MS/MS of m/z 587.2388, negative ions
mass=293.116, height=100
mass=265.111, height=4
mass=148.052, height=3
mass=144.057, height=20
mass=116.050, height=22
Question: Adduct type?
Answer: [2M-H]-
Question: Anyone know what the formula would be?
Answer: C15H14N6O
Question: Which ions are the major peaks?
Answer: 293.116 C15H13N6O-; 144.057 C8H6N3-
Question: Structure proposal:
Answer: O=C(c1cc[nH]n1)N1CC(n2cc(-c3ccccc3)nn2)C1
Question: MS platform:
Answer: Bruker timsTOF Pro 2
Question: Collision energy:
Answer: stepped 20/40/60 eV
Question: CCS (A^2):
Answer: 250.7
